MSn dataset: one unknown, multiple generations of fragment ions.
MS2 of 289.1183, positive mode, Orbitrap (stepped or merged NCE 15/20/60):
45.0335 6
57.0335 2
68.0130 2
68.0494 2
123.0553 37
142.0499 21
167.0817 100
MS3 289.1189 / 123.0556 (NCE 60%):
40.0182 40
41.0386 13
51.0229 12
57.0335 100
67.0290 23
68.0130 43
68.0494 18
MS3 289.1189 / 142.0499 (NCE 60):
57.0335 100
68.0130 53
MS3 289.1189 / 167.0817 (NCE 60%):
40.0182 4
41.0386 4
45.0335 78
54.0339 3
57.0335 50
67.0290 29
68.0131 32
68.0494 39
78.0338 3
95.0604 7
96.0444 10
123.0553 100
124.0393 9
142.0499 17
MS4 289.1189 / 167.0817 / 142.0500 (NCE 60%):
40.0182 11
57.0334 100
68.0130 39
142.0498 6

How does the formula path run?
C15H17N2O4+, minus C9H10O3 gives C6H7N2O+
C15H17N2O4+, minus C7H6O2 gives C8H11N2O2+
Q: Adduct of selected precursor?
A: [M+H]+
Q: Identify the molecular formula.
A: C15H16N2O4
Q: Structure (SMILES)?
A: CCc1ocnc1C(=O)N1CCOc2cc(O)ccc2C1
